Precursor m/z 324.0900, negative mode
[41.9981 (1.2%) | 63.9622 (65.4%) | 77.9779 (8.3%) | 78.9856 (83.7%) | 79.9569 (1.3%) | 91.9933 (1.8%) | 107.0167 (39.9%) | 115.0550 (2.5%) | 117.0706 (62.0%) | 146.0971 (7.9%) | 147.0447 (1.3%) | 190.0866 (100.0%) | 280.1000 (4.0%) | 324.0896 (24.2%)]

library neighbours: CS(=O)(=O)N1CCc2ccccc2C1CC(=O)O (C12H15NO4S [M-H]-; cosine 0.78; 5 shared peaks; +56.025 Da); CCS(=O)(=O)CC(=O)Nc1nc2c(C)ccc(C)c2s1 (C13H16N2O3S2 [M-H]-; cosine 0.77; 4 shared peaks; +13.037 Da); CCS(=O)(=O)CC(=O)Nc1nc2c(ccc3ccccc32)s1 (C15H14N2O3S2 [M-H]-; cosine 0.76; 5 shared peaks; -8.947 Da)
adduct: [M-H]-
formula: C15H19NO5S
precursor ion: C15H18NO5S-
smiles: CC(C(=O)N1CC(C(=O)O)C(c2ccccc2)C1)S(C)(=O)=O
instrument: Orbitrap ID-X, MSn scans merged into one pseudo-MS2
collision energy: NCE 20/30/40/60 merged
